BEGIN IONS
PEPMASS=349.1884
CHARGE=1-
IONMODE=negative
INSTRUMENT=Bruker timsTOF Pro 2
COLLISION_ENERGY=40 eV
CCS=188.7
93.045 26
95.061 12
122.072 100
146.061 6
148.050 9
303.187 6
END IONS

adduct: [M+HCOO]-
formula: C16H24N4O2
smiles: Cc1nccc(CNC(=O)NC2CCOCC23CCCC3)n1
name: 1-[(2-methylpyrimidin-4-yl)methyl]-3-{7-oxaspiro[4.5]decan-10-yl}urea
